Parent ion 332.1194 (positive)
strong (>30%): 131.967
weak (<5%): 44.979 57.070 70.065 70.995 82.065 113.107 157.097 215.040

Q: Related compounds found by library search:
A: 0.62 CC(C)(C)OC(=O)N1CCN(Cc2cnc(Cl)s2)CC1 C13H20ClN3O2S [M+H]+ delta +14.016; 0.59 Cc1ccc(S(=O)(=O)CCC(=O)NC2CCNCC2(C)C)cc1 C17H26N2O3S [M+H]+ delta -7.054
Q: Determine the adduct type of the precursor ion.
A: [M+H]+
Q: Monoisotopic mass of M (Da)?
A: 331.1121
Q: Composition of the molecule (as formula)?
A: C14H22ClN3O2S
Q: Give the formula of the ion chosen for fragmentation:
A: C14H23ClN3O2S+
Q: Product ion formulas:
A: 131.967 C4H3ClNS+; 82.065 C5H8N+; 57.070 C4H9+
Q: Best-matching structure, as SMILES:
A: CC(C)(C)OC(=O)NC1CCN(Cc2cnc(Cl)s2)CC1
Q: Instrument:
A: Orbitrap ID-X
Q: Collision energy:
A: 60% (normalized)
